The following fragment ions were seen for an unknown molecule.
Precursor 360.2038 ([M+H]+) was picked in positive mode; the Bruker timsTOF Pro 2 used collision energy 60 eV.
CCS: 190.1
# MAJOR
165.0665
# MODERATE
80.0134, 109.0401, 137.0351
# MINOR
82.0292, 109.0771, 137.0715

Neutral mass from [M+H]+: 360.2038 - 1.0073 = 359.1965 Da.
For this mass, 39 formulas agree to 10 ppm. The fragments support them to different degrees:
C15H26FN5O4 -1.0 ppm, 100%
C18H25N5O3 +2.2 ppm, 100%
C16H30N3O4P -2.4 ppm, 100%
Coverage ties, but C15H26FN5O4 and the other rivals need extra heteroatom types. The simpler C18H25N5O3 is right (+2.2 ppm; RDBE 9).
Formulas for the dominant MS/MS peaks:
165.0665 C8H9N2O2+, loss of C10H17N3O
137.0351 C6H5N2O2+, loss of C12H21N3O
109.0401 C5H5N2O+, loss of C13H21N3O2
82.0292 C4H4NO+, loss of C14H22N4O2
80.0134 C4H2NO+, loss of C14H24N4O2
So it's CCn1cc(OC2CCCC2NC(=O)c2nn3c(c2C)OCCC3)cn1, which fits C18H25N5O3.
